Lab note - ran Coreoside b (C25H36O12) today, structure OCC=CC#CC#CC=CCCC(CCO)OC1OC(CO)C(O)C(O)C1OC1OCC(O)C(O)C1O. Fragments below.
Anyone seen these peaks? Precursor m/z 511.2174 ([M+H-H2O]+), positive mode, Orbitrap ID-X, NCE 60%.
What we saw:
67.054 39 C5H7+
69.034 29 C4H5O+
71.049 100 C4H7O+
79.054 48 C6H7+
81.034 24 C5H5O+
91.054 66 C7H7+
95.049 45 C6H7O+
115.054 33 C9H7+
117.070 27 C9H9+
128.062 55 C10H8+
129.070 50 C10H9+
141.070 30 C11H9+
145.065 24 C10H9O+
153.070 29 C12H9+
